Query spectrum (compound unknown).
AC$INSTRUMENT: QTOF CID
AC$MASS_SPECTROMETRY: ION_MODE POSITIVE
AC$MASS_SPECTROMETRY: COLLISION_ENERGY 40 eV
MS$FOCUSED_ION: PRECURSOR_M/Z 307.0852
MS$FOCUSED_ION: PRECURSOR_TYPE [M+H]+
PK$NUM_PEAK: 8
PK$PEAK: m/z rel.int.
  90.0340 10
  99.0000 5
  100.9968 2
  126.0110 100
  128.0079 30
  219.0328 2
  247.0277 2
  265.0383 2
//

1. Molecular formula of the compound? C15H15ClN2O3
2. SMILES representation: CC(C)OC(=O)c1ccn(Cc2ccc(Cl)cn2)c(=O)c1
